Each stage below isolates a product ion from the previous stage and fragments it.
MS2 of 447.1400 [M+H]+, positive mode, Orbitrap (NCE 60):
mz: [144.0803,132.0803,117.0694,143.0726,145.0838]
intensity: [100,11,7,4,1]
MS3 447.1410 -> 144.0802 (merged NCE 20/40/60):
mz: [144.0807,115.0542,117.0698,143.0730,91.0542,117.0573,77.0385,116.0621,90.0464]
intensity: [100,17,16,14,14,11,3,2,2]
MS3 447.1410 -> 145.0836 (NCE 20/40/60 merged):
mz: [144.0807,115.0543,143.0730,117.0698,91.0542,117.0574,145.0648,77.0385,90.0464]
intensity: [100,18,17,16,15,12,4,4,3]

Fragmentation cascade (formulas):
C22H27N2O4S2+ -(C12H17NO4S2)-> C10H10N+
Question: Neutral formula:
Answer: C22H26N2O4S2
Question: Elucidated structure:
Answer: CCc1ccc(S(=O)(=O)C2CS(=O)(=O)CC2NCCc2c[nH]c3ccccc23)cc1
